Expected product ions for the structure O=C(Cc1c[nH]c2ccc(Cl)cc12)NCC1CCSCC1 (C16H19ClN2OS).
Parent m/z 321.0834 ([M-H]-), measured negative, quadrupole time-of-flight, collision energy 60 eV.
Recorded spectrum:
mass=162.012;height=100 [C9H5ClN-],mass=164.028;height=76 [C9H7ClN-],mass=150.012;height=45 [C8H5ClN-],mass=128.050;height=20 [C9H6N-],mass=177.023;height=11 [C9H6ClN2-],mass=113.044;height=3 [C6H9S-],mass=176.029;height=3 [C10H7ClN-],mass=191.015;height=2 [C10H6ClNO-]
Ion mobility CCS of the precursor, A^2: 186.4
